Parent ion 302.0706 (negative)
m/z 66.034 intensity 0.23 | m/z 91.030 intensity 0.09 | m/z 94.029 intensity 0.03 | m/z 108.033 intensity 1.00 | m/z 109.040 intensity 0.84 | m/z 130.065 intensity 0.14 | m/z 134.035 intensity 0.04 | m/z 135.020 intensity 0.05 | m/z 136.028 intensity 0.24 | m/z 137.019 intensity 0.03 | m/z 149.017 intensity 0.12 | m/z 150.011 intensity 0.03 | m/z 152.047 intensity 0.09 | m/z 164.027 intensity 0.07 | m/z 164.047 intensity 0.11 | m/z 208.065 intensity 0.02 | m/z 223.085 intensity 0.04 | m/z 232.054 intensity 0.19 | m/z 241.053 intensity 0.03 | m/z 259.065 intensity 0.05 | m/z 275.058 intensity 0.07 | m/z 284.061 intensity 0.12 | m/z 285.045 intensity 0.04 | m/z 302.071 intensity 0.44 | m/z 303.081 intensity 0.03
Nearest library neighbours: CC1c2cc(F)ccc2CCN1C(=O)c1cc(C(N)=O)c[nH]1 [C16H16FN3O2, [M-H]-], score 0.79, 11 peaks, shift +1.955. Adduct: [M-H]-. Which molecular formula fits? C15H14ClN3O2. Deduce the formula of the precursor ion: C15H13ClN3O2-. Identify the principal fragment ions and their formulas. 284.061 C15H11ClN3O-, 149.017 C9H6Cl-, 130.065 C9H8N-, 109.040 C5H5N2O-, 66.034 C4H4N-. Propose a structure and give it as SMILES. NC(=O)c1c[nH]c(C(=O)N2CCc3c(Cl)cccc3C2)c1. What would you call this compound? 5-(5-chloro-1,2,3,4-tetrahydroisoquinoline-2-carbonyl)-1H-pyrrole-3-carboxamide. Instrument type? Bruker timsTOF Pro 2. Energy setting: 40 eV. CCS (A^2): 174.0.
